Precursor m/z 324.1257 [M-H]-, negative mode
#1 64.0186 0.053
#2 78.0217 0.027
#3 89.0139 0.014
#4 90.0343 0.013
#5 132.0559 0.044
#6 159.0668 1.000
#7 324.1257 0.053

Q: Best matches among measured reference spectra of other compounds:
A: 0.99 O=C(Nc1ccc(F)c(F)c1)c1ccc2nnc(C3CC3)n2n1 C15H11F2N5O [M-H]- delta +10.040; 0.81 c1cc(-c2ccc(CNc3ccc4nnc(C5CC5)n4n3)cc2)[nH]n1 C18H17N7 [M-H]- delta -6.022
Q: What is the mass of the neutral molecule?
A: 325.1339
Q: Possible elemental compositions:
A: C20H15N5 (+0.7 ppm), C16H20FNO5 (+1.3 ppm), C13H21F2NO6 (-2.2 ppm), C17H16FN5O (-2.8 ppm), C14H25F2NOS2 (-4.9 ppm); 21 CHNOPSFCl formulas within 5 ppm
Q: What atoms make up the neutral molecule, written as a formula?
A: C17H16FN5O
Q: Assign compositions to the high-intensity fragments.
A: 159.0668 C8H7N4-
Q: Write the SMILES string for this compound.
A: O=C(NCCc1ccc(F)cc1)c1ccc2nnc(C3CC3)n2n1
Q: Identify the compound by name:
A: 3-cyclopropyl-N-[2-(4-fluorophenyl)ethyl]-[1,2,4]triazolo[4,3-b]pyridazine-6-carboxamide
Q: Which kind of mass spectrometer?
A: Orbitrap ID-X
Q: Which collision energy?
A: stepped or merged NCE 20/30/60
